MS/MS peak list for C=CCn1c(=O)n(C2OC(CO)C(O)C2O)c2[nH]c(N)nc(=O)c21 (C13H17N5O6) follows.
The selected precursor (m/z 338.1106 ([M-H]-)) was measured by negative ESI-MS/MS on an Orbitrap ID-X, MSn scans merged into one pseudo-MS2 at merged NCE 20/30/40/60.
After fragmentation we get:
DOMINANT [over 30%]: 166.0368 [C5H4N5O2-],206.0678 [C8H8N5O2-],297.0704 [C10H11N5O6-],338.1093 [C13H16N5O6-]
INTERMEDIATE [5 to 30%]: 41.9983 [CNO-],66.0096,121.0404,122.0233,124.0151,165.0290 [C5H3N5O2-],194.0315 [C6H4N5O3-],210.0668
